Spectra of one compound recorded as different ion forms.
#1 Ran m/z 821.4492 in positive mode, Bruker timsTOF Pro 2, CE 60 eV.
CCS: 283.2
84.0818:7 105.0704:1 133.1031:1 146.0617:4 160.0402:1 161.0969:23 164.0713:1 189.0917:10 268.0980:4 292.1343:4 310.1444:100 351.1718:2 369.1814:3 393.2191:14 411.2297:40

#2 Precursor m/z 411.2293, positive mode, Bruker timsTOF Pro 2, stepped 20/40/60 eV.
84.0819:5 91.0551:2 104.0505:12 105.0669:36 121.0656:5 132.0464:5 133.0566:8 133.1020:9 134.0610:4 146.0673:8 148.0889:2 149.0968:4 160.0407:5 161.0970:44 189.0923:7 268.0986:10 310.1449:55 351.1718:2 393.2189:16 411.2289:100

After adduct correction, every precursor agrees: 410.2210 from 821.4492 as [2M+H]+; 410.2220 from 411.2293 as [M+H]+.
1. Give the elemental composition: C24H30N2O4
2. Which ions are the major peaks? from the [M+H]+ precursor, 393.2189 C24H29N2O3+; 310.1449 C19H20NO3+; 268.0986 C16H14NO3+; 161.0970 C11H13O+; 104.0505 C7H6N+
3. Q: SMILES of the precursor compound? Cc1ccc(C(C)C)c(OCC(=O)Nc2cccc(C(=O)N3CCCC(O)C3)c2)c1
